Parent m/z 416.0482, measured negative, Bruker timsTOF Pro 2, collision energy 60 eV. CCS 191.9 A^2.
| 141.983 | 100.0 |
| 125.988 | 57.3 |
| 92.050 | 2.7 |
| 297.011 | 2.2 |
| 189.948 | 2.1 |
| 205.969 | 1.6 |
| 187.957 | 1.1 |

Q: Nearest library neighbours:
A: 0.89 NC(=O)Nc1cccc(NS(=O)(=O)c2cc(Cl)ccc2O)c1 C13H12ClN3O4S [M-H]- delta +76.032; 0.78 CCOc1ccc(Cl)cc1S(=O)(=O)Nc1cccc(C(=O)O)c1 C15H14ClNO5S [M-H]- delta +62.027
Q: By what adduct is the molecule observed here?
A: [M-H]-
Q: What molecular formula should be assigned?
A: C19H16ClN3O4S
Q: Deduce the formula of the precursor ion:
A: C19H15ClN3O4S-
Q: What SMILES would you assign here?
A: O=C(Nc1ccccc1)Nc1cccc(NS(=O)(=O)c2cccc(Cl)c2O)c1
Q: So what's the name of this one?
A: 3-[3-(3-chloro-2-hydroxybenzenesulfonamido)phenyl]-1-phenylurea
